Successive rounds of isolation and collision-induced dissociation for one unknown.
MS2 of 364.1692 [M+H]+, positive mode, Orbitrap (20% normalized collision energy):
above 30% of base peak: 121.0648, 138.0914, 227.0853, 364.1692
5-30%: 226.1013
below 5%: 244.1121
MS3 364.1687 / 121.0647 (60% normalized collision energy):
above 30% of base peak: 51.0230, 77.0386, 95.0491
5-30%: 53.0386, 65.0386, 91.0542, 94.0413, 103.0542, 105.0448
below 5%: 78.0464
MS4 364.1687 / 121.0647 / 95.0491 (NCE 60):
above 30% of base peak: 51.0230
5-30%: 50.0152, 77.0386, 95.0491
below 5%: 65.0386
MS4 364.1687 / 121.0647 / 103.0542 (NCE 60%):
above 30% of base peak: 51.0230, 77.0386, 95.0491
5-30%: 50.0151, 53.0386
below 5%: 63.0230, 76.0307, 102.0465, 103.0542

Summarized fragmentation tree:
C18H26N3O3S+, minus C10H17N3O2S gives C8H9O+, minus C2H2 gives C6H7O+
C18H26N3O3S+, minus C10H17N3O2S gives C8H9O+, minus H2O gives C8H7+
- Anyone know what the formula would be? C18H25N3O3S
- Deduced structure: O=C(CCCCC1SCC2NC(=O)NC21)NCCc1ccc(O)cc1
- Name: Biotinyl tyramide
